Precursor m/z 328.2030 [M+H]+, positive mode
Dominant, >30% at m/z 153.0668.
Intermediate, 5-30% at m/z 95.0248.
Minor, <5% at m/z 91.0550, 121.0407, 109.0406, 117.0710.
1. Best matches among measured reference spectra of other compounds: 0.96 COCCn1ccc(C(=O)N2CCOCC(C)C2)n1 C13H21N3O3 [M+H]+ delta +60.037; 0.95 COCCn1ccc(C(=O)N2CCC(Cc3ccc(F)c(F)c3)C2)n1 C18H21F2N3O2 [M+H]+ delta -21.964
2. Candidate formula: C19H25N3O2
3. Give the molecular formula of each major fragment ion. 153.0668 C7H9N2O2+; 95.0248 C4H3N2O+
4. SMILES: COCCn1ccc(C(=O)N2CCCC(C)(c3ccccc3)C2)n1
5. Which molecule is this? 1-[1-(2-methoxyethyl)-1H-pyrazole-3-carbonyl]-3-methyl-3-phenylpiperidine
6. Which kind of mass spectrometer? Bruker timsTOF Pro 2
7. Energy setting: 40 eV
8. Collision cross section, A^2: 178.8
